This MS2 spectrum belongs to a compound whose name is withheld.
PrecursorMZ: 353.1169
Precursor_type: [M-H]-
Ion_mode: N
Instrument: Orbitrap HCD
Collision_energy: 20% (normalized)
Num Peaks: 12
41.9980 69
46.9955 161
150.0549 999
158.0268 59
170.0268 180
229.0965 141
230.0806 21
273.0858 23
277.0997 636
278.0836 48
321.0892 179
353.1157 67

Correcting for [M-H]-, the parent compound comes out at 353.1169 + 1.0073 = 354.1242 Da.
Formula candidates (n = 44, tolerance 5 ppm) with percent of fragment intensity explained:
C11H23ClN6O3S +0.3 ppm, 93%
C17H15FN6O2 +0.4 ppm, 75%
C10H23N6O4PS +0.7 ppm, 93%
C16H22N2O5S -2.2 ppm, 100%
C14H16F2N6O3 -2.9 ppm, 93%
Unlike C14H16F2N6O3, C16H22N2O5S can explain m/z 46.9955, namely as CH3S-.
In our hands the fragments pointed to C16H22N2O5S: -2.2 ppm, RDBE 7.
Top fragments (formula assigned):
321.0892 C15H17N2O4S-, loss of methanol (CH4O)
277.0997 C14H17N2O2S-, loss of C2H4O3
170.0268 C7H8NO2S-, loss of C9H13NO3
150.0549 C8H8NO2-, loss of C8H13NO3S
46.9955 CH3S-, loss of C15H18N2O5
Which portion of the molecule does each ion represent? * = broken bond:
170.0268 *CC(=O)NC(CCSC)C(*)=O
150.0549 *NC(=O)c1ccc(OC)cc1
Structure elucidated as COC(=O)C(CCSC)NC(=O)CNC(=O)c1ccc(OC)cc1; its formula is C16H22N2O5S.
